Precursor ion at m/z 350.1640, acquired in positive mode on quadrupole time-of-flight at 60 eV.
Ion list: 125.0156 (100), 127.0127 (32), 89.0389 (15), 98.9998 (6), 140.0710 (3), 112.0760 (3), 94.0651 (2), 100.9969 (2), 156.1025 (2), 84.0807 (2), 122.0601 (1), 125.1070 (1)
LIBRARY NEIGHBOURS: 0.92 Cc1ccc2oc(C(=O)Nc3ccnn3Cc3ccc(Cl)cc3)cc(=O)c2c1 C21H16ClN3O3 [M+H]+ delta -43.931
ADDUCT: [M+H]+
FORMULA: C18H24ClN3O2
FRAGMENTS: 140.0710 C7H10NO2+; 125.0156 C7H6Cl+; 89.0389 C7H5+
DIAGNOSTIC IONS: 125.0156 = chlorobenzyl
NAME: 4-{4-[(4-chlorophenyl)methyl]piperazine-1-carbonyl}-1-methylpiperidin-2-one
SMILES: C1CN(Cc2ccc(Cl)cc2)CCN1C(=O)C1CCN(C)C(=O)C1
